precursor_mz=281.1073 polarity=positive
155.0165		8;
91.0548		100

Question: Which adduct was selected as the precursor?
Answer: [M+H]+
Question: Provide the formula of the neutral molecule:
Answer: C12H16N4O2S
Question: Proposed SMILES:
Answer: Cc1ccc(S(=O)(=O)N(C)CCn2cnnc2)cc1
Question: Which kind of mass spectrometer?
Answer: Bruker timsTOF Pro 2
Question: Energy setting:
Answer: 40 eV
Question: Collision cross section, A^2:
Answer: 162.8
